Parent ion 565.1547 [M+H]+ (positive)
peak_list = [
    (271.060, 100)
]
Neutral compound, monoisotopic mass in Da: 564.1479. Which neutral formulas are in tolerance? C20H26F6N4O6S (-0.5 ppm), C26H28O14 (-0.9 ppm), C15H30ClN8O11P (+2.5 ppm), C18H32Cl2F5N4O4P (+2.8 ppm), C26H39Cl2O3PS2 (+3.4 ppm); 389 CHNOPSFCl formulas within 5 ppm. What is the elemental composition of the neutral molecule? C26H28O14. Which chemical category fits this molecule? Phenylpropanoids and polyketides > Flavonoids > Flavonoid glycosides. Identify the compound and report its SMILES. O=c1cc(-c2ccc(O)cc2)oc2cc(OC3OC(CO)C(O)C(O)C3OC3OCC(O)(CO)C3O)cc(O)c12. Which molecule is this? apiin. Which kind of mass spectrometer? Orbitrap ID-X. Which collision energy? NCE 30.
